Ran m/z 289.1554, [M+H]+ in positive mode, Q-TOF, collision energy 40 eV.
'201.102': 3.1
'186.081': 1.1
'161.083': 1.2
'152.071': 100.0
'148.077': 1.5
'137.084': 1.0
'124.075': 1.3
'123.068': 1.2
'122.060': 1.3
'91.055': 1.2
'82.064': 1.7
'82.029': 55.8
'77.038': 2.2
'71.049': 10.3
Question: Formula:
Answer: C16H20N2O3
Question: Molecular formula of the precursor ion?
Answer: C16H21N2O3+
Question: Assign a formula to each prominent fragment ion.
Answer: 201.102 C12H13N2O+, 152.071 C8H10NO2+, 82.029 C4H4NO+
Question: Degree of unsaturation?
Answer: 8
Question: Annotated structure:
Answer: COc1ccc(C)cc1NC(=O)c1c(C)noc1C(C)C
